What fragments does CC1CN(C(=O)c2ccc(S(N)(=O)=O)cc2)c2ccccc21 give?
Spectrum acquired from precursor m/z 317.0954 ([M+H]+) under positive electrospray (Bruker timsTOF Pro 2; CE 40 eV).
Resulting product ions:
75.0228 (4, C6H3+), 92.0495 (2, C6H6N+), 93.0337 (4), 120.0445 (16, C7H6NO+), 121.0288 (24), 138.9845 (2, C6H3O2S+), 156.0128 (6, C6H6NO2S+), 184.0073 (100, C7H6NO3S+)
Ion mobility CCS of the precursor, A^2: 176.7
